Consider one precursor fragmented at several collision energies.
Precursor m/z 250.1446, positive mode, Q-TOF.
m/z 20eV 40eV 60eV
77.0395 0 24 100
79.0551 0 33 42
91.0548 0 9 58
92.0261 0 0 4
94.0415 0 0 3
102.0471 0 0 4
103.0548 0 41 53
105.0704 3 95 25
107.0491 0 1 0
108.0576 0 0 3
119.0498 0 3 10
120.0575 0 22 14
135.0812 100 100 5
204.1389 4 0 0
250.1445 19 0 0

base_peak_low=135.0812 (C9H11O+); base_peak_high=77.0395 (C6H5+)
adduct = [M+H]+
formula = C14H19NO3
smiles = COc1ccc(CCN2CCCC2C(=O)O)cc1
